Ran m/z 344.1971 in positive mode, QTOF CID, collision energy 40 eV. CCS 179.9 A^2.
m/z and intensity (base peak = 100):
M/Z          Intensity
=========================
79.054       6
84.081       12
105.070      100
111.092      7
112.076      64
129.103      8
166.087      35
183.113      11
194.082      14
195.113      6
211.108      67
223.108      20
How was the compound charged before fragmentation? [M+H]+
Mass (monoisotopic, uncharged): 343.1896
Precursor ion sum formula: C19H26N3O3+
For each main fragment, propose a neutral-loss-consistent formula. 211.108 C10H15N2O3+, 112.076 C6H10NO+, 105.070 C8H9+
Any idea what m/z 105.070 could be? C8H9+
Identify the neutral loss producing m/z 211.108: C9H11N
Are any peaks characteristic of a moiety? 84.081 = tetrahydropyridinium (piperidine type)
Give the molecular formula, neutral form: C19H25N3O3
Unsaturation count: 9
Functional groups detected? amide, lactam, benzene ring, piperidine
Structural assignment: CC(c1ccccc1)N1CC(C(=O)N2CCCC(C(N)=O)C2)CC1=O
